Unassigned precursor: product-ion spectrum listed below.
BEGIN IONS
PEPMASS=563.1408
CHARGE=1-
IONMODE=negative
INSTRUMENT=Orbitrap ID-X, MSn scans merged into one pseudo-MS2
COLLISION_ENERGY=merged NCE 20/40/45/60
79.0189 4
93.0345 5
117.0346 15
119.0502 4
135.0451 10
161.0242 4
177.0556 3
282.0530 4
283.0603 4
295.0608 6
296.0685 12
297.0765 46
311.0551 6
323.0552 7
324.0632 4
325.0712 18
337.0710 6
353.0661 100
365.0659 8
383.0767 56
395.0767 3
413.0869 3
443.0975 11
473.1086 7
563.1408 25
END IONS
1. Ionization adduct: [M-H]-
2. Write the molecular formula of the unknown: C26H28O14
3. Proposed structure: O=c1cc(-c2ccc(O)cc2)oc2c(C3OCC(O)C(O)C3O)c(O)c(C3OC(CO)C(O)C(O)C3O)c(O)c12
4. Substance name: Vicenin 3
5. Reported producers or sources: Passiflora incarnata, Vitex polygama, Vitex lucens, Viola philippica and others
